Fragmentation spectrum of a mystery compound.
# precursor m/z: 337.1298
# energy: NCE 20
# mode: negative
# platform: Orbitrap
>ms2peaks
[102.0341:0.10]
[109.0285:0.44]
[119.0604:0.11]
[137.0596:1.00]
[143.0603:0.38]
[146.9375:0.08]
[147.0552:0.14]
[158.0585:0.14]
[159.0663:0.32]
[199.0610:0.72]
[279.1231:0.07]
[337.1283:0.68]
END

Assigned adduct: [M-H]-. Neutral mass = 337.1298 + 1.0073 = 338.1371 Da.
Accurate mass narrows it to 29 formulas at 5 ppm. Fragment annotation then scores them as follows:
C12H19N8O2P +0.6 ppm, 98%
C11H15FN10O2 +2.2 ppm, 98%
C18H18N4O3 -2.4 ppm, 98%
Tied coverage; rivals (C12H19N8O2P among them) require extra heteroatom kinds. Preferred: C18H18N4O3, -2.4 ppm, RDBE 12.
Can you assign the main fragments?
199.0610 C10H7N4O-, loss of C8H10O2
159.0663 C8H7N4-, loss of C10H10O3
147.0552 C8H7N2O-, loss of C10H10N2O2
143.0603 C9H7N2-, loss of C9H10N2O3
119.0604 C7H7N2-, loss of C11H10N2O3
109.0285 C6H5O2-, loss of C12H12N4O
102.0341 C7H4N-, loss of C11H13N3O3
Final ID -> CCOc1ccccc1OCC(=O)NN=C1N=C(N)c2ccccc21 | C18H18N4O3
